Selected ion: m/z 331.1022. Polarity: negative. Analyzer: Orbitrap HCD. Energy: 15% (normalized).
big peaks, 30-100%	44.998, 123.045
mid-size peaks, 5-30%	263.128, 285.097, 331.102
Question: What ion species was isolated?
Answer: [M+HCOO]-
Question: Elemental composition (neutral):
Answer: C13H18O7
Question: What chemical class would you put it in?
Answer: Organooxygen compounds / Carbohydrates and carbohydrate conjugates
Question: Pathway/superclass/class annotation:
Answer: Shikimates and Phenylpropanoids; Phenolic acids (C6-C1)
Question: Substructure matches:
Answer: alcohol; glycoside; benzene ring
Question: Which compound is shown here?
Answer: salicin
Question: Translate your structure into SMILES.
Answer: OCc1ccccc1OC1OC(CO)C(O)C(O)C1O
Question: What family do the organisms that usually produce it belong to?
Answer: Salicaceae
